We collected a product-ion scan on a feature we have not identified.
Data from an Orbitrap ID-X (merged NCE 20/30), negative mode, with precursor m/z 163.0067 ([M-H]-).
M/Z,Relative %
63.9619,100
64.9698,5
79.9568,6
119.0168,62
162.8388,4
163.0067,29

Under [M-H]-, neutral M equals 163.0067 + 1.0073 = 164.0140 Da.
Got 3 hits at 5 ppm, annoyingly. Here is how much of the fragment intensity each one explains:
C8H5ClN2 -0.9 ppm, 0%
C5H8O4S -2.2 ppm, 100%
C6HFN4O +3.3 ppm, 0%
With C5H8O4S, the peak at m/z 63.9619 becomes O2S-; with C8H5ClN2 it stays unassigned.
Scoring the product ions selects C5H8O4S (mass error -2.2 ppm, RDBE 2).
Fragment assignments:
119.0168 C4H7O2S-, loss of carbon dioxide (CO2)
79.9568 O3S-, loss of C5H7O
64.9698 HO2S-, loss of C5H6O2
63.9619 O2S-, loss of C5H7O2
The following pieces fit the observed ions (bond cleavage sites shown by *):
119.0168 *C1CCS(=O)(=O)C1
Compound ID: tetrahydrothiophene-3-carboxylic acid 1,1-dioxide; molecular formula C5H8O4S; SMILES O=C(O)C1CCS(=O)(=O)C1
